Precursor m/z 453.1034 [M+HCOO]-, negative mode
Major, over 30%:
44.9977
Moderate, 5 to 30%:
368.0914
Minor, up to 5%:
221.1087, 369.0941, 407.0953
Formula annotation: C20H19ClF2N2O3. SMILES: O=C(c1ccc(F)cc1)N1CCCN(C(=O)C(O)c2ccc(Cl)cc2F)CC1. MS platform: Orbitrap ID-X. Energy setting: NCE 20%.
